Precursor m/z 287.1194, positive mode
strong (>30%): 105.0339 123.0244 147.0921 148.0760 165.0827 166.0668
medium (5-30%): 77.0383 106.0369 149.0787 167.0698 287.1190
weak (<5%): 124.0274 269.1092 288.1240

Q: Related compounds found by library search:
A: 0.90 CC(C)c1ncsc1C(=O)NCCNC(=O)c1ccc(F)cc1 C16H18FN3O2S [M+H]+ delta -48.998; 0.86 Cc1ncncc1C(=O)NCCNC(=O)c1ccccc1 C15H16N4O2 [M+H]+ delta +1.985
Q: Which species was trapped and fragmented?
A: [M+H]+
Q: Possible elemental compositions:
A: C16H15FN2O2 (+1.3 ppm), C11H15F5N2O (+5.8 ppm), C12H24Cl2O3 (+6.5 ppm); 32 CHNOPSFCl formulas within 10 ppm
Q: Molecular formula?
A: C16H15FN2O2
Q: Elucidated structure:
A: O=C(NCCNC(=O)c1ccc(F)cc1)c1ccccc1
Q: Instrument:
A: Bruker timsTOF Pro 2
Q: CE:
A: 20 eV
Q: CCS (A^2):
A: 167.3
